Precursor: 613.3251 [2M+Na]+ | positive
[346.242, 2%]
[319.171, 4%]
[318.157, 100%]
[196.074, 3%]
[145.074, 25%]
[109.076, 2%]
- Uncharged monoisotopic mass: 295.1685
- Suggest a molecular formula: C18H21N3O
- Key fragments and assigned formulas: 318.157 C18H21N3NaO+; 196.074 C11H11NNaO+; 145.074 C7H10N2Na+
- Structure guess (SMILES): c1(C2(NC(=O)NCCc3ccccn3)CCC2)ccccc1
- Which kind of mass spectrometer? Bruker timsTOF Pro 2
- Which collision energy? 40 eV
- CCS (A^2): 250.0
